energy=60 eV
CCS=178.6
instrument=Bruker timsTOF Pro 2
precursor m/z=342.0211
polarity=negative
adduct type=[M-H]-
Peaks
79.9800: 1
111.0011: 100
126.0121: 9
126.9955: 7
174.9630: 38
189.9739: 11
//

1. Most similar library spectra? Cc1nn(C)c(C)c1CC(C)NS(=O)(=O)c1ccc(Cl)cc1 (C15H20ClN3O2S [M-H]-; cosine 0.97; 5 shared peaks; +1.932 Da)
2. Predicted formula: C14H14ClNO5S
3. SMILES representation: O=C(O)c1ccc(S(=O)(=O)NC2CC3OC2C2CC32)c(Cl)c1
4. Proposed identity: rac-3-chloro-4-{[(1R,2S,4R,5R,6S)-8-oxatricyclo[3.2.1.0,2,4]octan-6-yl]sulfamoyl}benzoic acid
